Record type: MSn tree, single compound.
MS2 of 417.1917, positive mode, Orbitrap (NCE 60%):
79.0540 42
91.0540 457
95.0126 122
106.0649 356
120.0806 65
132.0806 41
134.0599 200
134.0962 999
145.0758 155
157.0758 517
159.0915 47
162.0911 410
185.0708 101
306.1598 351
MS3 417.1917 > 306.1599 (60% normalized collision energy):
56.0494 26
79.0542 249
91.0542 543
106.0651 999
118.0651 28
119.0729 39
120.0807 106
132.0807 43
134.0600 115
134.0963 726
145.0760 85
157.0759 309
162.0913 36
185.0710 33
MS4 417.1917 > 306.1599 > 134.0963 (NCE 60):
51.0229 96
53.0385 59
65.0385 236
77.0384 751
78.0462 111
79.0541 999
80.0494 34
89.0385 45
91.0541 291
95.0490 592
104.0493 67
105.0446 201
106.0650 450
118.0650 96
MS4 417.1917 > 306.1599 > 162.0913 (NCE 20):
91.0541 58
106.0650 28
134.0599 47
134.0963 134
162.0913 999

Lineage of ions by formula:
C24H25N4O3+ -(C5H5NO2)-> C19H20N3O+ -(C10H8N2O)-> C9H12N+
C24H25N4O3+ -(C5H5NO2)-> C19H20N3O+ -(C9H8N2)-> C10H12NO+
1. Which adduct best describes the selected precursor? [M+H]+
2. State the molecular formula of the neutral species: C24H24N4O3
3. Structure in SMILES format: CCN(C(=O)Cn1c(C(C)NC(=O)c2ccco2)nc2ccccc21)c1ccccc1
